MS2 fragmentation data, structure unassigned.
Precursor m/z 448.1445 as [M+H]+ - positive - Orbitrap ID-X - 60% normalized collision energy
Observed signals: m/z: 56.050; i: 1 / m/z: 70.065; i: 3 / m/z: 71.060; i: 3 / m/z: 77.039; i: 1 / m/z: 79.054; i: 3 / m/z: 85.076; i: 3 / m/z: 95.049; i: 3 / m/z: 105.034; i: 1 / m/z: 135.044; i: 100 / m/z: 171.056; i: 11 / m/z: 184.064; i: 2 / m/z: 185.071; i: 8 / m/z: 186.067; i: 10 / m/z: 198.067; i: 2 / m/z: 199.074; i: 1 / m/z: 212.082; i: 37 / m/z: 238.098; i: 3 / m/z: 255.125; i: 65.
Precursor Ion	C23H22N5O3S+
Formula	C23H21N5O3S
Class	Diazinanes / Piperazines
Groups	benzene ring, piperazine, furan, pyrimidine
Smiles	S=C(NCc1ccc2c(c1)OCO2)N1CCN(c2ncnc3c2oc2ccccc23)CC1
Name	Amuvatinib
